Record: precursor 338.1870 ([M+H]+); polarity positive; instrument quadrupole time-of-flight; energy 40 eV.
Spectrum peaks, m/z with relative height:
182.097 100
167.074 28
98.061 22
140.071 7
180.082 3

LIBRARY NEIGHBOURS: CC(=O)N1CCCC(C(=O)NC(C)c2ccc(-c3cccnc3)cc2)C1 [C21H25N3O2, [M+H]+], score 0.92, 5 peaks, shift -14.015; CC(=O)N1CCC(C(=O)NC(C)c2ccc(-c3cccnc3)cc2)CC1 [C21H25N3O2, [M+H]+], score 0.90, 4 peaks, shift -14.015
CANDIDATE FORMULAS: C20H23N3O2 (+2.1 ppm), C12H24F5N3O2 (+2.5 ppm), C18H22F3N3 (+9.3 ppm), C17H24F5N (-9.4 ppm), C25H23N (-9.9 ppm); 30 CHNOPSFCl formulas within 10 ppm
FORMULA: C20H23N3O2
FRAGMENTS: 182.097 C13H12N+, 167.074 C12H9N+, 98.061 C5H8NO+
RDBE: 11
GROUPS: amide, lactam, benzene ring, pyridine
SMILES: CC(NC(=O)CCN1CCCC1=O)c1ccc(-c2cccnc2)cc1
